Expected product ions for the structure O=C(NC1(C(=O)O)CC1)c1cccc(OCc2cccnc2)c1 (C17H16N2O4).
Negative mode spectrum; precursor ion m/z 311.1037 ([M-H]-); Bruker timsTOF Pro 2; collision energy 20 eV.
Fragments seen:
146.025|80 160.077|64 174.056|94 175.063|71 184.077|111 188.072|217 267.114|240 311.104|999
